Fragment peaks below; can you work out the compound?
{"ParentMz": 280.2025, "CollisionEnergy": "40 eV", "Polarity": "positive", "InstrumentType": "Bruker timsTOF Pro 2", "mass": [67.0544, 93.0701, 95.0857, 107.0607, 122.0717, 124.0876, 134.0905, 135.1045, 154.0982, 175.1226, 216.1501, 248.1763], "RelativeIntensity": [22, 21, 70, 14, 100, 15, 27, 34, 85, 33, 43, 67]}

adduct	[M+H]+
precursor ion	C15H26N3O2+
formula	C15H25N3O2
rdbe	5
smiles	COCc1nc(C)cc(NC2CCCCCC2OC)n1
